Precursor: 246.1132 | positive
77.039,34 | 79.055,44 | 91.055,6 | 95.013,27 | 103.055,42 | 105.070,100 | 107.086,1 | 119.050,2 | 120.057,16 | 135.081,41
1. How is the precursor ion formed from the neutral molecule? [M+H]+
2. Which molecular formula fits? C14H15NO3
3. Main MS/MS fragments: 105.070 C8H9+, 103.055 C8H7+, 79.055 C6H7+
4. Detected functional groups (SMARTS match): amide, methoxy, benzene ring, furan
5. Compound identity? N-[2-(2-methoxyphenyl)ethyl]furan-2-carboxamide
6. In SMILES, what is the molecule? COc1ccccc1CCNC(=O)c1ccco1
7. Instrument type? Bruker timsTOF Pro 2
8. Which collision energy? 40 eV
9. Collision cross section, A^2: 152.1
